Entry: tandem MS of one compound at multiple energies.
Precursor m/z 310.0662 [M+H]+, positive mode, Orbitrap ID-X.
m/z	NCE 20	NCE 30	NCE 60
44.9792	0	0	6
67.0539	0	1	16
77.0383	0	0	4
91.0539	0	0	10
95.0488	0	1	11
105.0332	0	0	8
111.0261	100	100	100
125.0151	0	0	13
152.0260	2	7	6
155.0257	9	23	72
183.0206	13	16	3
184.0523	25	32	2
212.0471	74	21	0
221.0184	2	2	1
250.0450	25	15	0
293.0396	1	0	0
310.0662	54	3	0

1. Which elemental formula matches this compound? C15H16ClNO2S
2. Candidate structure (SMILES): O(C)C(=O)C(NCCc1cccs1)c1ccccc1Cl
